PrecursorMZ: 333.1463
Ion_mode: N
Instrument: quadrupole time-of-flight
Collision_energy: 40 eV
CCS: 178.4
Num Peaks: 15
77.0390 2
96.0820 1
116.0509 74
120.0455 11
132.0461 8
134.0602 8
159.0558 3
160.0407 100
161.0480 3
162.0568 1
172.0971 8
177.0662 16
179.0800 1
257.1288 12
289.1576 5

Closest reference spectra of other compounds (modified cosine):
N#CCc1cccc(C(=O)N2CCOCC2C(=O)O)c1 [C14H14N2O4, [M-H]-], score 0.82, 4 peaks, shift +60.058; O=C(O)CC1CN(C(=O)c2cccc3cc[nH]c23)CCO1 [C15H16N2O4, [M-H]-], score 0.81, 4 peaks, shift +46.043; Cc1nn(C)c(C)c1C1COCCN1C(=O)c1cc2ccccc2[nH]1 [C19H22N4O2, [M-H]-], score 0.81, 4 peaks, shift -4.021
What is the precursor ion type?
[M-H]-
Which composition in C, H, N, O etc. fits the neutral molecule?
C17H22N2O5
Peak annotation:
257.1288 C15H17N2O2-, 177.0662 C9H9N2O2-, 172.0971 C8H14NO3-, 160.0407 C9H6NO2-, 134.0602 C8H8NO-, 132.0461 C8H6NO-, 120.0455 C7H6NO-, 116.0509 C8H6N-
Give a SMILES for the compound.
COCC1(C(=O)O)CCCN(C(=O)CNC(=O)c2ccccc2)C1
